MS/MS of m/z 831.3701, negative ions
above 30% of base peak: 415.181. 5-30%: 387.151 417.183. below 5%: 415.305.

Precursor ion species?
[2M-H]-
Neutral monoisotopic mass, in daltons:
416.1882
Give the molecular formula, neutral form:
C21H28N4O3S
MS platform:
Bruker timsTOF Pro 2
Collision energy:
60 eV
Collision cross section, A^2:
281.7
